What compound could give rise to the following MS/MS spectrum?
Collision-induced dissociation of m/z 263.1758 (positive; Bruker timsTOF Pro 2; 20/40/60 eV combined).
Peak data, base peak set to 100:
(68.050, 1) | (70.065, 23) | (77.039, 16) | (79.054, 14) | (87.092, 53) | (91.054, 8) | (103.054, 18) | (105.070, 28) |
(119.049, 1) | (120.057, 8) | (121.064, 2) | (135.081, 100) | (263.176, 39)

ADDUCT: [M+H]+
NEUTRAL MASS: 262.1681
PRECURSOR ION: C15H23N2O2+
FRAGMENTS: 135.081 C9H11O+; 105.070 C8H9+; 87.092 C4H11N2+
FORMULA: C15H22N2O2
RDBE: 6
SMILES: COc1ccc(C(C)CC(=O)N2CCC(N)C2)cc1
NAME: 1-[(3R)-3-aminopyrrolidin-1-yl]-3-(4-methoxyphenyl)butan-1-one
